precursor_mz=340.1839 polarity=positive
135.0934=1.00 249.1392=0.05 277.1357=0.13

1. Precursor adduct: [M+H]+
2. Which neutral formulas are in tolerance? C10H23F2N9S (+0.3 ppm), C17H23F2N3O2 (+2.3 ppm), C10H26N7O4P (-5.2 ppm), C14H30ClN3O2S (+5.6 ppm), C11H26ClN7O3 (-5.7 ppm); 31 CHNOPSFCl formulas within 10 ppm
3. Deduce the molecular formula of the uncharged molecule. C17H23F2N3O2
4. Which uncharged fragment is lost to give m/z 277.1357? C2H6FN
5. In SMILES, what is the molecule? CC(NC(=O)NCC1(c2ccc(F)cc2)CCC1)C(=O)NCCF
6. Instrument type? Bruker timsTOF Pro 2
7. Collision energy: 20 eV
8. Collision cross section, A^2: 173.2
